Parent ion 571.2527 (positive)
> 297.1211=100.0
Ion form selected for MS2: [2M+Na]+
Based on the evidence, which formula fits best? C15H18N2O3
Peak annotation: 297.1211 C15H18N2NaO3+
MS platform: Bruker timsTOF Pro 2
Energy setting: 40 eV
Collision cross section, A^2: 224.0
